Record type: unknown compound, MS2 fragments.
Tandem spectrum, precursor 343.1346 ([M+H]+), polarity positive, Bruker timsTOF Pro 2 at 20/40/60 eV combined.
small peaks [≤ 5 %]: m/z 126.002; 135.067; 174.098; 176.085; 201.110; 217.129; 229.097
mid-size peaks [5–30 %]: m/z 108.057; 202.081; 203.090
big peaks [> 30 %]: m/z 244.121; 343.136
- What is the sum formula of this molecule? C16H18N6OS
- Structural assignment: c1(NC(=O)c2cc(C)sn2)c(-c2cnn(C)c2)nc2n1CCCC2
